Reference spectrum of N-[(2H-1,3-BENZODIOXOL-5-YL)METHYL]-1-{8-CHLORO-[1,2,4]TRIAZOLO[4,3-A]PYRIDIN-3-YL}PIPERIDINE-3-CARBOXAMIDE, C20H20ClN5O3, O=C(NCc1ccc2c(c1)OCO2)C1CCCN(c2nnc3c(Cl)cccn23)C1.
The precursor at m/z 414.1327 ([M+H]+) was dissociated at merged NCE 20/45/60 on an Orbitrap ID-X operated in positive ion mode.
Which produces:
67.0540(6) C5H7+; 79.0540(3) C6H7+; 94.0648(8) C6H8N+; 127.0055(9); 135.0437(100) C8H7O2+; 170.0114(9); 263.0693(52) C12H12ClN4O+; 414.1326(85) C20H21ClN5O3+
